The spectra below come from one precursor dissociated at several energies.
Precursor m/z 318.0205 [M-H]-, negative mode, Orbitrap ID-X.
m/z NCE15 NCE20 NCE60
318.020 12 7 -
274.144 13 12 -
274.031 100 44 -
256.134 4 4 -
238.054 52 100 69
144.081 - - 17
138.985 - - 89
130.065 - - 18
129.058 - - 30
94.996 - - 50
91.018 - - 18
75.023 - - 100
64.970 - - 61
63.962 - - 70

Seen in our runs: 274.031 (C11H13ClNO3S-) tops the low-energy scan, 75.023 (C6H3-) tops the high-energy scan.
Fragments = 274.031 C11H13ClNO3S-; 238.054 C11H12NO3S-; 138.985 C6H3O2S-; 91.018 C6H3O-; 75.023 C6H3-; 64.970 HO2S-; 63.962 O2S-
Formula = C12H14ClNO5S
Smiles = CC1(CNS(=O)(=O)c2ccc(C(=O)O)c(Cl)c2)COC1
